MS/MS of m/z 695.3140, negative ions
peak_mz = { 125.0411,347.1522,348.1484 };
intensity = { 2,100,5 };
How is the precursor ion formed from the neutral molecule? [2M-H]-
MONOISOTOPIC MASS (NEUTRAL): 348.1598
Which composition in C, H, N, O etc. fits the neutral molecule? C17H21FN4O3
Q: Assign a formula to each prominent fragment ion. 347.1522 C17H20FN4O3-
What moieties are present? amide; benzene ring; aryl fluoride
Assigned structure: Cc1ccc(F)c(OCC(=O)N(C)CC2OCCC2c2ncn[nH]2)c1
Which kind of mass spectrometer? Bruker timsTOF Pro 2
Collision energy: 20 eV
CCS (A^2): 255.2
